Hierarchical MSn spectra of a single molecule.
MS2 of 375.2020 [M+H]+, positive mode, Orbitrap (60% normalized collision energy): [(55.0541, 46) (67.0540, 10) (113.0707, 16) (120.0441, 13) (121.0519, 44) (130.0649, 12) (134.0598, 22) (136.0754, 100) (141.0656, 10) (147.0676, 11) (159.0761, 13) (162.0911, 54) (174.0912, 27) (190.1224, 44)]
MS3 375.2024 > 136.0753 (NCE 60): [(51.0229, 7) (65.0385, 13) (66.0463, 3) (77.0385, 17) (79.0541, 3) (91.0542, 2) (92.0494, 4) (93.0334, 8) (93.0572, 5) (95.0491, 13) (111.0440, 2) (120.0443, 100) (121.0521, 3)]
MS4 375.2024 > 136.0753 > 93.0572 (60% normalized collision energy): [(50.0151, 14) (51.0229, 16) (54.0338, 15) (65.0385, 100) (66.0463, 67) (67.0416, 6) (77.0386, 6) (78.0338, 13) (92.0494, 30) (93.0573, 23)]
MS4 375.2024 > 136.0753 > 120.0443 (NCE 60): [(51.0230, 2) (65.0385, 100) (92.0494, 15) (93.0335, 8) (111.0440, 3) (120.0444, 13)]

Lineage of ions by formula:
C19H27N4O4+ -(C11H17N3O3)-> C8H10NO+ -(C2H3O)-> C6H7N+
C19H27N4O4+ -(C11H17N3O3)-> C8H10NO+ -(CH4)-> C7H6NO+
- Which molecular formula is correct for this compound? C19H26N4O4
- Candidate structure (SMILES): COc1ccccc1N1CCC(NC(=O)CN2C(=O)NC(C)(C)C2=O)CC1
